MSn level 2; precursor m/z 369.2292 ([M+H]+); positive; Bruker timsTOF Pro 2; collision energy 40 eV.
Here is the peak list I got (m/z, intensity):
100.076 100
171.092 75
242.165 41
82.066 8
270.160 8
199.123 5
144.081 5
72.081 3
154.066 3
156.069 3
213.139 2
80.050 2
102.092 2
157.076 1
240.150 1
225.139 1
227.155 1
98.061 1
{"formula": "C21H28N4O2", "rdbe": "10", "smiles": "C1c2c(cnn2-c2ccccc2)CN(C(=O)C2NCCOC2C)CC1(C)C"}
